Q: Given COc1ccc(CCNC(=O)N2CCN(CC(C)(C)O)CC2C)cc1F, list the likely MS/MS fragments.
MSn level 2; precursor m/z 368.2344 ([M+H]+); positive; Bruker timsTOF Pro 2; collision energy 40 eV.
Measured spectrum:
#m/z | height | Annotation
181.134 | 0.033 | 
173.166 | 0.549 | C9H21N2O+
155.155 | 1.000 | C9H19N2+
153.072 | 0.028 | C9H10FO+
140.131 | 0.239 | C8H16N2+
126.128 | 0.038 | C8H16N+
112.113 | 0.142 | C7H14N+
99.092 | 0.059 | C5H11N2+
98.097 | 0.052 | C6H12N+
98.084 | 0.057 | C5H10N2+
97.077 | 0.048 | C5H9N2+
86.098 | 0.028 | C5H12N+
84.082 | 0.023 | C5H10N+
70.066 | 0.028 | C4H8N+
Ion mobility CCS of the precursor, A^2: 179.0
